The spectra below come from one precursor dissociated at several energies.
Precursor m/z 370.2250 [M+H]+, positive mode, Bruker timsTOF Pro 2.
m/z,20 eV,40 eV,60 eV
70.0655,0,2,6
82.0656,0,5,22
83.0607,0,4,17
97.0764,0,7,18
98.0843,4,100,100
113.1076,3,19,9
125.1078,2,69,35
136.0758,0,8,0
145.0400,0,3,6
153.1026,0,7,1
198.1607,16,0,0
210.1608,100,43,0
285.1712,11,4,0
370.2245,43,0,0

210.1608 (C11H20N3O+) dominates at low energy and 98.0843 (C5H10N2+) at high energy.
Q: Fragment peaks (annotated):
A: 285.1712 C16H21N4O+; 210.1608 C11H20N3O+; 198.1607 C10H20N3O+; 125.1078 C7H13N2+; 113.1076 C6H13N2+; 98.0843 C5H10N2+; 97.0764 C5H9N2+; 83.0607 C4H7N2+
Q: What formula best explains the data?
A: C20H27N5O2
Q: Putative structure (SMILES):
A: CC(C(=O)NC1CC1)N1CCN(CCc2nc(-c3ccccc3)no2)CC1
